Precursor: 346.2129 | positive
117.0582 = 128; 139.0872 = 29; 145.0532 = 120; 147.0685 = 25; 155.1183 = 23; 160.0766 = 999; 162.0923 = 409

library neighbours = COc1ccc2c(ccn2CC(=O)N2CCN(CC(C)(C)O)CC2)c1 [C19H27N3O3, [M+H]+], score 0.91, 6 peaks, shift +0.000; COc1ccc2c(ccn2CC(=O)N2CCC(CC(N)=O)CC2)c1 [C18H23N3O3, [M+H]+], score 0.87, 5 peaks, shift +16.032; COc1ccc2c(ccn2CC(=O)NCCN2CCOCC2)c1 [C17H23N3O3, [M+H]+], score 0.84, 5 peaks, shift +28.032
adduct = [M+H]+
neutral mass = 345.2052
candidate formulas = C12H27N9OS (-0.9 ppm), C19H27N3O3 (+1.1 ppm), C9H25F2N9O3 (+2.3 ppm), C14H28ClN7O (+3.6 ppm), C11H28FN5O6 (+9.4 ppm); 26 CHNOPSFCl formulas within 10 ppm
formula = C19H27N3O3
fragments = 162.0923 C10H12NO+, 160.0766 C10H10NO+, 145.0532 C9H7NO+, 117.0582 C8H7N+
smiles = CCC(O)CN1CCN(C(=O)Cn2ccc3cc(OC)ccc32)CC1
instrument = Bruker timsTOF Pro 2
collision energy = 40 eV
ccs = 178.4
